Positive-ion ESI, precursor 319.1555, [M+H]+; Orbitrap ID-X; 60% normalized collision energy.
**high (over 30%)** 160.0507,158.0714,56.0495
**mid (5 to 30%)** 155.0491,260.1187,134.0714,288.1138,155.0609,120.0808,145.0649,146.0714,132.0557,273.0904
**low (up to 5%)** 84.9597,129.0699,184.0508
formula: C19H18N4O
smiles: CNC(=O)C1=C(C)Nc2nc3ccccc3n2C1c1ccccc1
